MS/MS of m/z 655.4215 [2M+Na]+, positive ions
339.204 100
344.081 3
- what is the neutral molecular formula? C19H28N2O2
- Fragment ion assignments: 339.204 C19H28N2NaO2+
- Instrument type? Bruker timsTOF Pro 2
- Which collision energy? 40 eV
- CCS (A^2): 251.3
